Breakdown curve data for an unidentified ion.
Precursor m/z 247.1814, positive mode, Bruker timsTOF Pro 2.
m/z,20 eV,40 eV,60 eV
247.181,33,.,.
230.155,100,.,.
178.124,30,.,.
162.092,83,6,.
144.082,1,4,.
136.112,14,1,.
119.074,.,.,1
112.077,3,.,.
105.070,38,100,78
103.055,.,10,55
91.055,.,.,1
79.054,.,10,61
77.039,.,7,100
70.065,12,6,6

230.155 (C15H20NO+) is most intense at low collision energy but is overtaken by 77.039 (C6H5+) at high collision energy.
1. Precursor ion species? [M+H]+
2. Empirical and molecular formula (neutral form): C15H22N2O
3. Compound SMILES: CN(CCc1ccccc1)C(=O)CC1(N)CCC1
